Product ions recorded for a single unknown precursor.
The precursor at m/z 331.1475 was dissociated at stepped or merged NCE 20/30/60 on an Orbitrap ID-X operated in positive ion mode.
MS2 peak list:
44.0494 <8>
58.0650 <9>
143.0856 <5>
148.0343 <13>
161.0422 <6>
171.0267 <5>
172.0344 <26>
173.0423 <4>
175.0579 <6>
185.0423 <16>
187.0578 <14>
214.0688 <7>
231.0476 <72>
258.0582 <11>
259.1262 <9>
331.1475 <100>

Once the [M+H]+ adduct is accounted for, M = 331.1475 - 1.0073 = 330.1402 Da.
Accurate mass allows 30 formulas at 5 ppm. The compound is C18H22N2O2S (+0.1 ppm, 9 rings plus double bonds).
Main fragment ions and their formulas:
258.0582 C14H12NO2S+, loss of C4H11N
231.0476 C13H11O2S+, loss of C5H12N2
187.0578 C12H11S+, loss of C6H12N2O2
185.0423 C12H9S+, loss of C6H14N2O2
148.0343 C9H8S+, loss of C9H15N2O2
Putative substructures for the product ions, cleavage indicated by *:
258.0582 *C(C#N)(C(=O)OCC)c1csc2ccc(C)cc12
231.0476 *C(*)(C(=O)OCC)c1csc2ccc(C)cc12
148.0343 *c1csc2ccc(C)cc12
Formula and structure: C18H22N2O2S; CCOC(=O)C(C#N)(CCN(C)C)c1csc2ccc(C)cc12
Be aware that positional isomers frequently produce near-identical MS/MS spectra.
